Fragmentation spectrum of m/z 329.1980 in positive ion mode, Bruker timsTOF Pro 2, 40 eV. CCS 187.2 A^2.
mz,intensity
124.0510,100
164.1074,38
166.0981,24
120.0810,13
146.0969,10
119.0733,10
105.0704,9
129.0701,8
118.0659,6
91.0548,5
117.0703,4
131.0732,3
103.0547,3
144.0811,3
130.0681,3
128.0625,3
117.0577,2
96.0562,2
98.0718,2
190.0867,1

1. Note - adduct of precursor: [M+H]+
2. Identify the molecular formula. C18H24N4O2
3. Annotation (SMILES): C1CN(C(=O)Nc2cc(C)n(C(C)C)n2)CC(c2ccccc2)O1
